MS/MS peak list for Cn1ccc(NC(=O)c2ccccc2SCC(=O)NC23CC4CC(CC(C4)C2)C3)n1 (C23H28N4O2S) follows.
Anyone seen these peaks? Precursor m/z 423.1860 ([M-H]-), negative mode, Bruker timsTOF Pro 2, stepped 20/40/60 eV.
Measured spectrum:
149.0069:100.0 "C8H5OS-"; 174.1284:2.4 "C12H16N-"; 192.1397:12.0 "C12H18NO-"; 326.1228:59.3 "C19H20NO2S-"; 423.1860:9.7 "C23H27N4O2S-".
